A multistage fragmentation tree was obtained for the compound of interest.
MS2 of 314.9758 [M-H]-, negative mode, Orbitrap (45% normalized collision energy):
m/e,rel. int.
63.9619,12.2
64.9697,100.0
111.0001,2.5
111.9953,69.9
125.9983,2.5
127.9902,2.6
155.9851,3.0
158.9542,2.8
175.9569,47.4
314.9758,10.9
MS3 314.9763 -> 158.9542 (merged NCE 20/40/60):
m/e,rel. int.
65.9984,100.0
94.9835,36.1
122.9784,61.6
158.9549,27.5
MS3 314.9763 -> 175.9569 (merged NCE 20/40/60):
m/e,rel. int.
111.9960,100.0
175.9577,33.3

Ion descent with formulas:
C12H9Cl2N2O2S- -(C7H7ClNO)-> C5H2ClNOS-
C12H9Cl2N2O2S- -(C7H6ClN)-> C5H3ClNO2S-
FORMULA: C12H10Cl2N2O2S
SMILES: O=S(=O)(NCc1ccc(Cl)cc1)c1ccc(Cl)nc1
NAME: 6-chloro-N-(4-chlorobenzyl)-3-pyridinesulfonamide
